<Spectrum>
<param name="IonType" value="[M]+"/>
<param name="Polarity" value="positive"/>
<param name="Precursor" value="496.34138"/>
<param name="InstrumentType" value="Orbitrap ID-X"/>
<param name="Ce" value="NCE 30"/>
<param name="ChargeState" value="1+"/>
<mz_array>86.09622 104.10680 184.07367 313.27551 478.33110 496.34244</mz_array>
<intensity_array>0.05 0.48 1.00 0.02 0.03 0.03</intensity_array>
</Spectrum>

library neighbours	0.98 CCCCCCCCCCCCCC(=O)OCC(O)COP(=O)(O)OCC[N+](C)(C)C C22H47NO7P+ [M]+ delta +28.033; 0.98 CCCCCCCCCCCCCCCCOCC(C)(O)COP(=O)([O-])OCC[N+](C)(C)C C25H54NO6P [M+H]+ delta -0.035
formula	C24H51NO7P+
groups	ester; alcohol; quaternary ammonium; phosphate; long alkyl chain
name	1-Palmitoyl-sn-glycero-3-phosphocholine
smiles	CCCCCCCCCCCCCCCC(=O)OCC(O)COP(=O)(O)OCC[N+](C)(C)C
